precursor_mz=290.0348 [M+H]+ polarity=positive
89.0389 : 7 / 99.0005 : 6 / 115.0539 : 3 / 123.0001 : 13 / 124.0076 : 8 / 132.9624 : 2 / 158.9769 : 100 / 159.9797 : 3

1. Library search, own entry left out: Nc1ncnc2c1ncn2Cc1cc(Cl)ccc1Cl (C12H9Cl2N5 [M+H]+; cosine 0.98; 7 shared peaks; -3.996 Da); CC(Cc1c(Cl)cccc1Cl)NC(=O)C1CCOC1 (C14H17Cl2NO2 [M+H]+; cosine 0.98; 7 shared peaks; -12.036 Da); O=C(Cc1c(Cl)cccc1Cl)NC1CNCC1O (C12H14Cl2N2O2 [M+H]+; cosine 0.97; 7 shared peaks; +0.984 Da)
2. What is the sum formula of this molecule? C12H13Cl2NO3
3. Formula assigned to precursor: C12H14Cl2NO3+
4. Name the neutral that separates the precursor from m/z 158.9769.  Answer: C5H9NO3
5. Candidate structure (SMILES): CC(Cc1ccc(Cl)cc1Cl)C(=O)NCC(=O)O
6. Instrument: Bruker timsTOF Pro 2
7. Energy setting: 60 eV
8. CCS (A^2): 160.1
